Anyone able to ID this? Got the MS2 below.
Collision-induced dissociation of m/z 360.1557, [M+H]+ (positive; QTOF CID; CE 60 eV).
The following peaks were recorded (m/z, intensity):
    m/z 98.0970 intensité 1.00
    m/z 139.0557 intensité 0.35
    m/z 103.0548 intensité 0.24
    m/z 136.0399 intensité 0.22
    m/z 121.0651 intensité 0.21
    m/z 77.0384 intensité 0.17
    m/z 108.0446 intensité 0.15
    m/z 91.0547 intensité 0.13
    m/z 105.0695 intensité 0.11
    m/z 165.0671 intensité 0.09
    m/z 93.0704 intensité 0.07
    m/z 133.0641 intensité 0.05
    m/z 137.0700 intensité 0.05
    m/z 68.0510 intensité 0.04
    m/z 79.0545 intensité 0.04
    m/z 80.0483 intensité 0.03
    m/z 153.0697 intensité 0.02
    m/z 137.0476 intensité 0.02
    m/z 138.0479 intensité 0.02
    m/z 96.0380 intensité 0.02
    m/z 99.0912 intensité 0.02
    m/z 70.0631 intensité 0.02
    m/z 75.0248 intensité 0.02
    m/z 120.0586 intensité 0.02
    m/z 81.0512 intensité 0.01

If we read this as [M+H]+, the neutral should be 360.1557 - 1.0073 = 359.1484 Da.
Elemental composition C18H21N3O5 (+0.8 ppm, RDBE 10), picked from 71 formulas within 10 ppm.
Fragment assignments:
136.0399 C7H6NO2+, loss of C11H16N2O3
121.0651 C8H9O+, loss of C10H13N3O4
108.0446 C6H6NO+, loss of C12H16N2O4
105.0695 C8H9+, loss of C10H13N3O5
103.0548 C8H7+, loss of C10H15N3O5
91.0547 C7H7+, loss of C11H15N3O5; benzyl/tropylium
77.0384 C6H5+, loss of C12H17N3O5; phenyl
The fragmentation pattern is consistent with Cc1nn(C)c(=O)c(C(=O)NCCc2ccc(OCC(=O)O)cc2)c1C, formula C18H21N3O5.
